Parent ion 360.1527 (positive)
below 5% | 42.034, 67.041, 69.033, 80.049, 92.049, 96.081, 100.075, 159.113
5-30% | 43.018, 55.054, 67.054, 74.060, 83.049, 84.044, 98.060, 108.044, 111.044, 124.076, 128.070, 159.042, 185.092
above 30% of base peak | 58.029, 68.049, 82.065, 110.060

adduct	[M+H]+
candidate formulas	C12H19F2N9S (+0.6 ppm), C16H20F3N3O3 (-0.7 ppm), C11H24ClF2N7S (-4.5 ppm); 38 CHNOPSFCl formulas within 5 ppm
formula	C16H20F3N3O3
fragments	110.060 C6H8NO+; 68.049 C4H6N+; 58.029 C2H4NO+
smiles	CNC(=O)CC1CN(C(=O)NCc2cccc(C(F)(F)F)c2)CC1O
instrument	Orbitrap ID-X
collision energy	NCE 60%
